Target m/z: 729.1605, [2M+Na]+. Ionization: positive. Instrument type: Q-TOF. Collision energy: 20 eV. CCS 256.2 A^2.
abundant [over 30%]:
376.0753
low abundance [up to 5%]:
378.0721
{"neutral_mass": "353.0852", "formula": "C17H20ClNO3S"}
